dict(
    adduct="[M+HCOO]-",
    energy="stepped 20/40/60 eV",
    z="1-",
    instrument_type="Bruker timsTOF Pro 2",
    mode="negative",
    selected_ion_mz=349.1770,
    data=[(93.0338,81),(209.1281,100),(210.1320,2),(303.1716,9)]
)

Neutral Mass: 304.1787
Precursor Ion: C18H25N2O5-
Fragments: 303.1716 C17H23N2O3-; 209.1281 C11H17N2O2-; 93.0338 C6H5O-
Neutral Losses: CH2O2 (formic acid from the adduct) to 303.1716
Formula: C17H24N2O3
Rdbe: 7
Groups: amide, benzene ring
Smiles: CCNC(=O)C1(NC(=O)CCOc2ccccc2)CCCC1
